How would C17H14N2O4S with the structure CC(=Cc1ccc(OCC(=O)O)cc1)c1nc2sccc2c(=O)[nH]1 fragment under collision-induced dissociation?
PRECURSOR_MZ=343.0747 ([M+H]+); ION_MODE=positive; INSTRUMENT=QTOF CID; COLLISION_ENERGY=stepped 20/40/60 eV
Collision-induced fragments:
343.075: 100 C17H15N2O4S+; 283.054: 33 C15H11N2O2S+; 297.070: 22 C16H13N2O2S+; 191.028: 10 C9H7N2OS+; 267.060: 10 C15H11N2OS+; 124.994: 9; 126.002: 7
CCS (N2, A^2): 188.0
